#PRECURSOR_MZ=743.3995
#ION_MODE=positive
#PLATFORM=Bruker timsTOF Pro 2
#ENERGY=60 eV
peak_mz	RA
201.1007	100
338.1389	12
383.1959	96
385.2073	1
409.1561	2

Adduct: [2M+Na]+
Formula: C20H28N2O4
Smiles: Cc1ccc(NC(=O)CC2(C(=O)O)CCCCCC2)c(C(=O)N(C)C)c1
